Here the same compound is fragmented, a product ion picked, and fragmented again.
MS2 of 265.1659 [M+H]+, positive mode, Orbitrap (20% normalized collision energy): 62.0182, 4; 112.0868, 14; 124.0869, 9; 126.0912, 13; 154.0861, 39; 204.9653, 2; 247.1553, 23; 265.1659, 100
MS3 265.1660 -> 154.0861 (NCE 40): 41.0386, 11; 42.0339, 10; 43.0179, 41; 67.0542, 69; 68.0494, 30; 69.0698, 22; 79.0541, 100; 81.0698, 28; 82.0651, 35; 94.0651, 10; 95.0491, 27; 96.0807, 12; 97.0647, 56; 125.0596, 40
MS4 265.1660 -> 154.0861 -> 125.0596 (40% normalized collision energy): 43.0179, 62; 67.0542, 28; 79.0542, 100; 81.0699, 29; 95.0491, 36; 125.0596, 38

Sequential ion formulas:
C13H21N4O2+ -(C5H9N3)-> C8H12NO2+ -(CH3N)-> C7H9O2+
1. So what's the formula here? C13H20N4O2
2. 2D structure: Cc1c(NC(=O)C23CNCC2CCOC3)cnn1C
